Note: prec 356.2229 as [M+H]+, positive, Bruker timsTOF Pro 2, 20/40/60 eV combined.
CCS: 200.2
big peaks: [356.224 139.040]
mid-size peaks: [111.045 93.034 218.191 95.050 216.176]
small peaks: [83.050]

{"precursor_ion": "C22H30NO3+", "formula": "C22H29NO3", "rdbe": "9", "groups": "carboxylic acid, tertiary amine, benzene ring, piperidine, furan", "smiles": "Cc1cc(CN2CCC(Cc3ccc(C(C)C)cc3)CC2)oc1C(=O)O"}
